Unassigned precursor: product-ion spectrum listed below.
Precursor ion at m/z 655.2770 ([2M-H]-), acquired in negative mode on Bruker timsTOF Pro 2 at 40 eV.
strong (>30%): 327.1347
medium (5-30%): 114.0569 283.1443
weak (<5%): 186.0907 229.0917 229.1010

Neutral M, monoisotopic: 328.1423. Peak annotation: 327.1347 C18H19N2O4-; 283.1443 C17H19N2O2-; 114.0569 C5H8NO2-. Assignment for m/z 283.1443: C17H19N2O2-. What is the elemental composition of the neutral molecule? C18H20N2O4. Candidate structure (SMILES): Cc1ccc(-c2cnc(CCC(=O)N3CCC(C(=O)O)C3)o2)cc1. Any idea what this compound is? 1-{3-[5-(4-methylphenyl)-1,3-oxazol-2-yl]propanoyl}pyrrolidine-3-carboxylic acid.
